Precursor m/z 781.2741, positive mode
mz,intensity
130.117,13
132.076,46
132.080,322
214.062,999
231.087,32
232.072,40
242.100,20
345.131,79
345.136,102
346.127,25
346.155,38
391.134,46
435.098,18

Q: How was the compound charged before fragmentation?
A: [2M+H]+
Q: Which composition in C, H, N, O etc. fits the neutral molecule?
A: C21H18N4O4
Q: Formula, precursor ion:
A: C42H37N8O8+
Q: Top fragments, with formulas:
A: 345.136 C20H17N4O2+; 214.062 C11H8N3O2+; 132.080 C9H10N+
Q: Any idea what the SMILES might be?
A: O=C(O)C1Cc2ccccc2CN1C(=O)c1cc(C(N)=O)n(-c2ccccc2)n1
Q: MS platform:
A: Bruker timsTOF Pro 2
Q: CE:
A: 60 eV
